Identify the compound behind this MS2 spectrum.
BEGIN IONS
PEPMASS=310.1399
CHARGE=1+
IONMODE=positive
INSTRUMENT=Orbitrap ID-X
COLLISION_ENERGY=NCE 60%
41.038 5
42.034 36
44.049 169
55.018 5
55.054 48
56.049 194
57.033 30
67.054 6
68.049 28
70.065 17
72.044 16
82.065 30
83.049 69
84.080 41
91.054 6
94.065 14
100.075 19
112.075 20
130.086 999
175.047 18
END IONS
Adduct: [M+H]+
Formula: C14H19N3O5
Groups: amide, alcohol, tertiary amine, nitro, benzene ring, pyrrolidine
Smiles: O=C(CCN1CC(O)CC1CO)Nc1ccccc1[N+](=O)[O-]
